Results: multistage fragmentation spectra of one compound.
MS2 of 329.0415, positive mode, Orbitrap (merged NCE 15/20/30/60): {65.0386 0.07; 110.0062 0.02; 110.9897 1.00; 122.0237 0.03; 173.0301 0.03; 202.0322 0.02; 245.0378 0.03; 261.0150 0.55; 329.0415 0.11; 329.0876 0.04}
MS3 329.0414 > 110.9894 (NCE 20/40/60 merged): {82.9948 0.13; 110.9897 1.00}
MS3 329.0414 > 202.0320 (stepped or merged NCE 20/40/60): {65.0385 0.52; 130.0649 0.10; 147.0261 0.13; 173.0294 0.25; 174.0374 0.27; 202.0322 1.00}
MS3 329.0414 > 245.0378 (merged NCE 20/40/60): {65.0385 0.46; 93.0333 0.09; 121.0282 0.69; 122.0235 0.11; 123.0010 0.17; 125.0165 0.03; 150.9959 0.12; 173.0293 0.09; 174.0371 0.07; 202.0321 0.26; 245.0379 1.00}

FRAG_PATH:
C16H13N2O2S2+ -(C11H10N2OS)-> C5H3OS+
C16H13N2O2S2+ -(C5H5NOS)-> C11H8NOS+
C16H13N2O2S2+ -(C4H4S)-> C12H9N2O2S+
- Which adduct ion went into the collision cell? [M+H]+
- Which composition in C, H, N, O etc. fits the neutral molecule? C16H12N2O2S2
- Enter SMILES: O=C(c1cccs1)N1N=C(c2cccs2)CC1c1ccco1
